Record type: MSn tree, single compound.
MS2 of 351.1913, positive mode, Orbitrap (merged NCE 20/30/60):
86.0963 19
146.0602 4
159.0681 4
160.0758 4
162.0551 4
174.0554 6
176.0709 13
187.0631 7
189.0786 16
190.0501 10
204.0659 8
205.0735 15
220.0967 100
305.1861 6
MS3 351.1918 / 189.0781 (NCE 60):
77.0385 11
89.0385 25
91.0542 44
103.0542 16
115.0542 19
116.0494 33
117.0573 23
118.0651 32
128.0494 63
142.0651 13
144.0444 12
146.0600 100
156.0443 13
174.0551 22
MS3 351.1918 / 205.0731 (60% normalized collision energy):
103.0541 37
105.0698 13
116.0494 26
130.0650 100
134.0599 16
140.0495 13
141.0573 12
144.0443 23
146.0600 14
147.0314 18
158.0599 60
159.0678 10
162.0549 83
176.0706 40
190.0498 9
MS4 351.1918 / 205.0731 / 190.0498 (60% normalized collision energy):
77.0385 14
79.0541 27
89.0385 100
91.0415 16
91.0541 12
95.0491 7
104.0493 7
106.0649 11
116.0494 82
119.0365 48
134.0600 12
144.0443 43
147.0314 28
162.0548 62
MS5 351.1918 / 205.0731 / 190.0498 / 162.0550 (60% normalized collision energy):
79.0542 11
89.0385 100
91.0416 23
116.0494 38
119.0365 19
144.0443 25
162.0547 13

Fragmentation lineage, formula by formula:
C18H27N2O5+, minus C7H16NO3 gives C11H11NO2+
C18H27N2O5+, minus C7H16NO2 gives C11H11NO3+, minus CH3 gives C10H8NO3+, minus CO gives C9H8NO2+
adduct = [M+H]+
formula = C18H26N2O5
class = Carboxylic acids and derivatives
smiles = O=C(NC(CC(C)C)C(=O)O)N1CCc2cc(OC)c(OC)cc2C1
